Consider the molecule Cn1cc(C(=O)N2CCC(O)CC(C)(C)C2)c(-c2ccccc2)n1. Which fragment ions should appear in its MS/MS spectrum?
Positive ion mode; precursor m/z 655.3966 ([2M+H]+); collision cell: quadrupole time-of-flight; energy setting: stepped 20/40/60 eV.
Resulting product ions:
328.2025|100.0 [C19H26N3O2+]  185.0713|66.3 [C11H9N2O+]  326.1860|8.6 [C19H24N3O2+]  126.1284|4.2 [C8H16N+]  310.1933|3.7 [C19H24N3O+]  121.0647|2.5 [C8H9O+]
